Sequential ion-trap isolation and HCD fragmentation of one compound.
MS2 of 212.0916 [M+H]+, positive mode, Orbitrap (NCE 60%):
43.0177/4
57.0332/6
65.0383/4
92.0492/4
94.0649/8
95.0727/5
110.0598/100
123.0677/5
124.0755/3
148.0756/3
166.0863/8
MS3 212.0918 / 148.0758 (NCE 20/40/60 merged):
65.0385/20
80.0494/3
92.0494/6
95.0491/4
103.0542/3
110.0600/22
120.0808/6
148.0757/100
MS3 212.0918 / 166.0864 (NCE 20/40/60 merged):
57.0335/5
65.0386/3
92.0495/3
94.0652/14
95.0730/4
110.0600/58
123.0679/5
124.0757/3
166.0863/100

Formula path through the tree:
C10H14NO4+, minus CH4O3 gives C9H10NO+
C10H14NO4+, minus CH2O2 gives C9H12NO2+
{"formula": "C10H13NO4", "smiles": "Cc1ccn(CC(C)(O)C(=O)O)c(=O)c1"}
